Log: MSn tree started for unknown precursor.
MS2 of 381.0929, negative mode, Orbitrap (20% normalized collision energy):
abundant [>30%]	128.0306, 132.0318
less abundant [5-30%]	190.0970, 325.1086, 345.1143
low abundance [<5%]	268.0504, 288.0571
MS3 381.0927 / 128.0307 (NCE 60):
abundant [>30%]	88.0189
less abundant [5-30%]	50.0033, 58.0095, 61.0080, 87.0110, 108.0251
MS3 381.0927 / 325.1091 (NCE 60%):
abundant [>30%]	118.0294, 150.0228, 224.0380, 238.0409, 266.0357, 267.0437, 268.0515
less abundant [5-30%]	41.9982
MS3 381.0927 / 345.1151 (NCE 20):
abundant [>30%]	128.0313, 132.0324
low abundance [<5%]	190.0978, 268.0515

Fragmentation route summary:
C17H16ClF2N4O2-, minus ClFH2 gives C17H14FN4O2-
C17H16ClF2N4O2-, minus ClH gives C17H15F2N4O2-
Q: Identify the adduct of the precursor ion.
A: [M+Cl]-
Q: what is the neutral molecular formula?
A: C17H16F2N4O2
Q: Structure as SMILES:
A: CN(C)Cc1noc2ccc(NC(=O)Nc3c(F)cccc3F)cc12
